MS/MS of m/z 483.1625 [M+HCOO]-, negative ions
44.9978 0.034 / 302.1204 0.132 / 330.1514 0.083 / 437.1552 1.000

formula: C21H30N2O4S2
class: Biphenyls and derivatives
groups: sulfonamide; benzene ring
name: Mibampator
smiles: CC(C)S(=O)(=O)NCC(C)c1ccc(-c2ccc(CCNS(C)(=O)=O)cc2)cc1
instrument: Orbitrap ID-X
collision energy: 20% (normalized)
